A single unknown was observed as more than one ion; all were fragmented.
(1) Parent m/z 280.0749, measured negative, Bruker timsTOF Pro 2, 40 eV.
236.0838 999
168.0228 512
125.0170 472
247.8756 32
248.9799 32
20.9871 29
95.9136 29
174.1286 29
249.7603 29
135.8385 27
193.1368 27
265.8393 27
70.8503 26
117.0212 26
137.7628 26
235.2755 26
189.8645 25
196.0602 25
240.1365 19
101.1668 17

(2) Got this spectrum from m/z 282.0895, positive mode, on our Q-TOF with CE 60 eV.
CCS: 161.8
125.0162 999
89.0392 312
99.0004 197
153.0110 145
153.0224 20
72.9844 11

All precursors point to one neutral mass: 281.0822 from 280.0749 as [M-H]-; 281.0822 from 282.0895 as [M+H]+.
Predicted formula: C14H16ClNO3. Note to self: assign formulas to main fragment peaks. from the [M+H]+ precursor, 153.0110 C8H6ClO+; 125.0162 C7H6Cl+; 89.0392 C7H5+. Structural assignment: Cc1ccc(C(=O)N2CCCC(C(=O)O)C2)cc1Cl. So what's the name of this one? 1-(3-chloro-4-methylbenzoyl)piperidine-3-carboxylic acid.
